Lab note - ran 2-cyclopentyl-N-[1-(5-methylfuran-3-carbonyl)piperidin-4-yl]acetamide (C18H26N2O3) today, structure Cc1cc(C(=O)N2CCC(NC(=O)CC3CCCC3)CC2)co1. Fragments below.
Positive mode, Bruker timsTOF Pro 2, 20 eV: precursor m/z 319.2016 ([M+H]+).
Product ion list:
abundant (over 30%) | 209.130	319.202
less abundant (5 to 30%) | 192.103	109.029	84.082
CCS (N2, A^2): 180.9
